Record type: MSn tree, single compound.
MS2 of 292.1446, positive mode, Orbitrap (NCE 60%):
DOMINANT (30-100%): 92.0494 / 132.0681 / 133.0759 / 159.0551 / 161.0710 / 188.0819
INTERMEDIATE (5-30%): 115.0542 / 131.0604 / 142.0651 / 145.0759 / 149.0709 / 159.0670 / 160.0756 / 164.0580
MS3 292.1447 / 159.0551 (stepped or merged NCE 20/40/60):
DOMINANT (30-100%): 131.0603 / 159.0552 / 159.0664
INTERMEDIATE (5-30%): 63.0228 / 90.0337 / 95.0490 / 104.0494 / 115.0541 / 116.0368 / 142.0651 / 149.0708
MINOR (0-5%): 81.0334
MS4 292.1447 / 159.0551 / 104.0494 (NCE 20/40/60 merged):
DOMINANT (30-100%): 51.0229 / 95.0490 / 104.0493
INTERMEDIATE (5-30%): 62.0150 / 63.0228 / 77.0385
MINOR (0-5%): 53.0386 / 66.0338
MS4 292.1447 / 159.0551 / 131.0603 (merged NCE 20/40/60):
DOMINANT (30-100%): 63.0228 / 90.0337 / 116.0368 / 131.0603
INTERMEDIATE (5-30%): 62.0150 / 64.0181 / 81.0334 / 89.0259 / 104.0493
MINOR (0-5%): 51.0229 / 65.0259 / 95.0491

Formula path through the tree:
C18H18N3O+, minus C9H11N gives C9H7N2O+, minus C2HNO gives C7H6N+
C18H18N3O+, minus C9H11N gives C9H7N2O+, minus CO gives C8H7N2+
Name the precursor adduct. [M+H]+. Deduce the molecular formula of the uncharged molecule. C18H17N3O. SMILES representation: Cn1cnc2cc(C(=O)N3CCc4ccccc4C3)ccc21.
